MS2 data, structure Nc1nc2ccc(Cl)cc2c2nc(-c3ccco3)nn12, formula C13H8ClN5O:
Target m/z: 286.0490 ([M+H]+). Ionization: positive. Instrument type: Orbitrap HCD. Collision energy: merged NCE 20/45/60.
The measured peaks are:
- weak [≤ 5 %]: 258.0545	231.0438	179.0249	143.0481	82.0288	81.0448
- medium [5–30 %]: 196.0275	151.0060	109.0397
- strong [> 30 %]: 286.0493	205.0279	178.0170
